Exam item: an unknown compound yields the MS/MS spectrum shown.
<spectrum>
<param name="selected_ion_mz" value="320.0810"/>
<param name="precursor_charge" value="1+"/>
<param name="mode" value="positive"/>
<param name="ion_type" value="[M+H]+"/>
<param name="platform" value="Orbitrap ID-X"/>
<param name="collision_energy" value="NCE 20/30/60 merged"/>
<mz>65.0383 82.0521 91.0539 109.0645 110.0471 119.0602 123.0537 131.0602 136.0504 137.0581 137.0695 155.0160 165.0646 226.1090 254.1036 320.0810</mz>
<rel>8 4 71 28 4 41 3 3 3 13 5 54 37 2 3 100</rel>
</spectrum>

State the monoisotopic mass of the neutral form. 319.0739
Annotated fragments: 165.0646 C6H7N5O+, 155.0160 C7H7O2S+, 137.0695 C5H7N5+, 123.0537 C4H5N5+, 91.0539 C7H7+
Label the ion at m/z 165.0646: C6H7N5O+
Mass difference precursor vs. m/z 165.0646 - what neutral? C7H7O2S
Deduce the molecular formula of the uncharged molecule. C13H13N5O3S
Total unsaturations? 10
Which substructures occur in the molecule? aniline nitrogen, sulfonamide, benzene ring, pyrimidine
Report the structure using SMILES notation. Cc1ccc(S(=O)(=O)Nc2nc3nc(C)cc(=O)n3[nH]2)cc1
